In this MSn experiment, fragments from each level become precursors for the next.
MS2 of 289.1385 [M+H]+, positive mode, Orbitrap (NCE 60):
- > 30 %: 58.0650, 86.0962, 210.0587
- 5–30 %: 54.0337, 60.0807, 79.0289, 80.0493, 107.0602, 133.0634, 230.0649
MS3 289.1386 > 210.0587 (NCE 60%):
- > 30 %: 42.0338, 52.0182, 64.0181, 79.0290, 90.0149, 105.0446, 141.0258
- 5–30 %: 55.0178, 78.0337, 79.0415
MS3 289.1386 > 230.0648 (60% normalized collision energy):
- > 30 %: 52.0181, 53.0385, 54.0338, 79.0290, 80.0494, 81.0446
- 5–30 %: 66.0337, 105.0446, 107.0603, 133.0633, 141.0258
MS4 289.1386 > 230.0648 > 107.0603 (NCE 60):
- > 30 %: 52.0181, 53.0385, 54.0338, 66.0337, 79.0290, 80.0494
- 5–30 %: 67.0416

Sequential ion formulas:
C11H16F3N6+ -(C3H10FN)-> C8H6F2N5+
C11H16F3N6+ -(C3H9N)-> C8H7F3N5+
Formula	C11H15F3N6
Smiles	CCN(C)CCNc1ccc2nnc(C(F)(F)F)n2n1
